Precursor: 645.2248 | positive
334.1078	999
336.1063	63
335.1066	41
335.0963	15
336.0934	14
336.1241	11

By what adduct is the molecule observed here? [2M+Na]+
Anyone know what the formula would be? C15H21NO4S
MS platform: Bruker timsTOF Pro 2
CE: 40 eV
Collision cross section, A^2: 234.8
